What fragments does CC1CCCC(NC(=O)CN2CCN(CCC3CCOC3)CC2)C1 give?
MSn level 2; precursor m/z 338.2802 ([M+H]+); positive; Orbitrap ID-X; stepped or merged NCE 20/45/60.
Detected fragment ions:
m/z 56.050   2 C3H6N+, 58.065   3 C3H8N+, 67.054   4 C5H7+, 69.070   16 C5H9+, 70.065   14 C4H8N+, 72.081   3 C4H10N+, 79.054   5 C6H7+, 81.070   4 C6H9+, 97.065   34 C6H9O+, 98.084   38 C5H10N2+, 99.080   3 C6H11O+, 99.092   3 C5H11N2+, 100.076   3 C5H10NO+, 140.107   6 C8H14NO+, 142.123   13 C8H16NO+, 154.123   4 C9H16NO+, 182.142   5 C10H18N2O+, 197.165   86 C11H21N2O+, 338.280   100 C19H36N3O2+
